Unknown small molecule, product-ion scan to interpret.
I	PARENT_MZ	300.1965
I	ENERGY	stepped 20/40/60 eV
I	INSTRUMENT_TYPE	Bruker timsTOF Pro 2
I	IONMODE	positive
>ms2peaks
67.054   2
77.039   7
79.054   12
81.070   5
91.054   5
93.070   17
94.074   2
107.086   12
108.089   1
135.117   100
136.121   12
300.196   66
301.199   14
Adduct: [M+H]+
Molecular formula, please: C19H25NO2
What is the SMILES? c1cccc(CC(=O)NC23CC4CC(CC(C4)C2)C3)c1OC
